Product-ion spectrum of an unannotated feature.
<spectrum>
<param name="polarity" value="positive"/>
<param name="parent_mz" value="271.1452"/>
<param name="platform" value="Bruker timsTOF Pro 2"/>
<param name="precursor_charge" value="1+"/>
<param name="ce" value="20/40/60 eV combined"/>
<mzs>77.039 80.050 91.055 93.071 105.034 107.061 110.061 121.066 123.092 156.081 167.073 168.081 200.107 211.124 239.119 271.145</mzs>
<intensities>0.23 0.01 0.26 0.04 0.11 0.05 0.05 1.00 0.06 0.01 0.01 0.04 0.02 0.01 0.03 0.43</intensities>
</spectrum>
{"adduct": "[M+H]+", "precursor_ion": "C16H19N2O2+", "formula": "C16H18N2O2", "rdbe": "9", "smiles": "CCN(C(=O)C(OC)c1ccccc1)c1cccnc1"}
